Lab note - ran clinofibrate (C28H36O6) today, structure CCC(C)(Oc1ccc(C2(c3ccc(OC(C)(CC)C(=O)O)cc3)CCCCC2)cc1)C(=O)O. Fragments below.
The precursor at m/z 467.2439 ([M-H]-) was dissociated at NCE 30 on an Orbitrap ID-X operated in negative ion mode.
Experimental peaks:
strong (>30%): 99.0450 267.1384 367.1902
medium (5-30%): 467.2424
